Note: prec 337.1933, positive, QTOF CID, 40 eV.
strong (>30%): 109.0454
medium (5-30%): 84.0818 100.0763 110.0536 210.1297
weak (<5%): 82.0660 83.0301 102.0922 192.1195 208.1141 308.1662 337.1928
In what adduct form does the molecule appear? [M+H]+. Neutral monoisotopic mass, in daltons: 336.1849. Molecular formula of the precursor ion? C18H26FN2O3+. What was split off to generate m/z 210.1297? C6H9NO2. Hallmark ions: 109.0454 = fluorobenzyl, 84.0818 = tetrahydropyridinium (piperidine type). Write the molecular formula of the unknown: C18H25FN2O3. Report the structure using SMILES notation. O=C(N1CCC(OCc2ccc(F)cc2)CC1)C1(O)CCCNC1.
